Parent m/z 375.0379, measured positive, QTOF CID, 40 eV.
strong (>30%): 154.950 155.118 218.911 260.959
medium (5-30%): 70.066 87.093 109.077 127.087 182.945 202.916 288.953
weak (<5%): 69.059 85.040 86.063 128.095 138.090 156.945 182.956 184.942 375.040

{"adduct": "[M+H]+", "formula": "C14H19BrN2O3S", "precursor_ion": "C14H20BrN2O3S+", "smiles": "NC1CCN(C(=O)CCCS(=O)(=O)c2ccc(Br)cc2)C1"}
